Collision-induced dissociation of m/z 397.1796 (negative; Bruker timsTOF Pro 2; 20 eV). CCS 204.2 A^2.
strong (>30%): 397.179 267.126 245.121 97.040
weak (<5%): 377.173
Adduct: [M-H]-
Candidate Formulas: C13H28F5N4O2P (-0.3 ppm), C20H23FN6O2 (+0.6 ppm), C19H30F4O2S (-8.5 ppm), C15H21F3N10 (-8.5 ppm); 93 CHNOPSFCl formulas within 10 ppm
Formula: C20H23FN6O2
Fragments: 267.126 C15H15N4O-, 245.121 C13H14FN4-, 97.040 C4H5N2O-
Groups: amide, benzene ring, aryl fluoride
Smiles: Cc1noc(CCCC(=O)Nc2cc(-c3nnc4n3CCCCC4)ccc2F)n1
